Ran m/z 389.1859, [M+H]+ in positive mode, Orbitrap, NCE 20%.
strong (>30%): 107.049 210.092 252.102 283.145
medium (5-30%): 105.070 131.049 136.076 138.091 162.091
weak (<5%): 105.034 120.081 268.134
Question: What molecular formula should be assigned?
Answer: C24H24N2O3
Question: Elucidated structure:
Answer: CN(Cc1ccc(O)cc1)C(=O)CC(NC(=O)c1ccccc1)c1ccccc1
Question: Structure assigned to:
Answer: N-[(4-hydroxyphenyl)methyl]-N-methyl-3-phenyl-3-(phenylformamido)propanamide
